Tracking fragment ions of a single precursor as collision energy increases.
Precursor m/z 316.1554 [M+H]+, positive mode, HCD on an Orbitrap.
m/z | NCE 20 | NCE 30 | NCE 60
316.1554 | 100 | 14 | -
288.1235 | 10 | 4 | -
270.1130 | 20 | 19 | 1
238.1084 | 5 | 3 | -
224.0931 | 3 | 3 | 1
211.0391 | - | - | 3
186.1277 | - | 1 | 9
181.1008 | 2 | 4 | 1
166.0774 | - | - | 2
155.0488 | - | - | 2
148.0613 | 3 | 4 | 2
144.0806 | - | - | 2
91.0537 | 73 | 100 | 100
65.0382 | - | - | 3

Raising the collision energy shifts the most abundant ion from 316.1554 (C19H18N5+) to 91.0537 (C7H7+).
Q: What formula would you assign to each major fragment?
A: 91.0537 C7H7+
Q: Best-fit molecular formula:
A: C19H17N5
Q: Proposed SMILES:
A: N#Cc1cnc(N(Cc2ccccc2)Cc2ccccc2)nc1N
